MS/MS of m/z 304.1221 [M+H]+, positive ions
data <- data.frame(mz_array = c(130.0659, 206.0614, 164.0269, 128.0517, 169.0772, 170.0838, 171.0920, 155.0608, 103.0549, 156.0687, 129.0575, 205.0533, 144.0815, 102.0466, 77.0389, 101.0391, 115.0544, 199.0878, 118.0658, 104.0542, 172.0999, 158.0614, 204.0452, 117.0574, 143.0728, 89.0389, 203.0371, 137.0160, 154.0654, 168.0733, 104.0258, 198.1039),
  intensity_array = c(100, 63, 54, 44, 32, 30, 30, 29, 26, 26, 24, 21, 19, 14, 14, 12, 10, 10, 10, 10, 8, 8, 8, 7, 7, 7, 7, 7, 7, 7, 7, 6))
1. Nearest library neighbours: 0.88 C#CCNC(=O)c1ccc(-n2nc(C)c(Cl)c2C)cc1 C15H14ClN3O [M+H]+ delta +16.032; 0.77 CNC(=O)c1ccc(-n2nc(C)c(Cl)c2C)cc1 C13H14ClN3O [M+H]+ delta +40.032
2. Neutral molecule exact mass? 303.1138
3. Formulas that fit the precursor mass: C16H18ClN3O (+3.2 ppm), C15H18N3O2P (+3.8 ppm), C9H15ClFN9 (+8.3 ppm); 35 CHNOPSFCl formulas within 10 ppm
4. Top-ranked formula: C16H18ClN3O
5. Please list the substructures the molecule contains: amide, benzene ring, pyrazole, aryl chloride
6. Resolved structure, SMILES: Cc1nn(-c2ccc(C(=O)NCC3CC3)cc2)c(C)c1Cl
7. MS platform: Bruker timsTOF Pro 2
8. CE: 60 eV
9. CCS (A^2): 182.0
